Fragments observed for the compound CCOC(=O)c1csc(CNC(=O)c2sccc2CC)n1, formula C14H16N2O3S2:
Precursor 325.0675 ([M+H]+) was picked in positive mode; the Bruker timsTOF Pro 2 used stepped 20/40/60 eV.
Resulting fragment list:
67.0543	2
77.0386	6
97.0107	6
111.0265	13
121.0108	3
139.0217	100
141.0182	5
325.0679	4
